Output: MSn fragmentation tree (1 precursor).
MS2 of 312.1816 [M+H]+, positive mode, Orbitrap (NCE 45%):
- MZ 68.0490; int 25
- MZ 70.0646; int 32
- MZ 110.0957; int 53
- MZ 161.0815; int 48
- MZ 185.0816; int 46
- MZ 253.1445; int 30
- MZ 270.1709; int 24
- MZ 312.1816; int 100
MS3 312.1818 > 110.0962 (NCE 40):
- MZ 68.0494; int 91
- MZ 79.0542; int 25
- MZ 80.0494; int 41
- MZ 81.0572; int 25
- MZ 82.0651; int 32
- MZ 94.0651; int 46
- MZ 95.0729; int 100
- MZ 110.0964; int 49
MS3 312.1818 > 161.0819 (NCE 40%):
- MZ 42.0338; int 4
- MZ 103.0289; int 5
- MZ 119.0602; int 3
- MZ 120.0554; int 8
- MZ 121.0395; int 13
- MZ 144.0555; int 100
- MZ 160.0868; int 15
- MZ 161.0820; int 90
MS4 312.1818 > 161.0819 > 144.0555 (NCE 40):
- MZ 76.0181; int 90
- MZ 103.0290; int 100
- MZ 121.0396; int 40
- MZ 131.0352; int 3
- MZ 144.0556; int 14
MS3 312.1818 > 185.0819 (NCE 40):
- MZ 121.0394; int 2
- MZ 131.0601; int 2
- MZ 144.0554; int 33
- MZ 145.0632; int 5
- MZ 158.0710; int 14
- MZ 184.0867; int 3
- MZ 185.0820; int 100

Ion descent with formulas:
C17H22N5O+ -(C10H10N4O)-> C7H12N+
C17H22N5O+ -(C9H13NO)-> C8H9N4+ -(H3N)-> C8H6N3+
C17H22N5O+ -(C7H13NO)-> C10H9N4+
Predicted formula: C17H21N5O. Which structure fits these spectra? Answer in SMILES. C1C2C(CC(C)N2c2nc(C)nc3cnccc23)CN1C(C)=O.
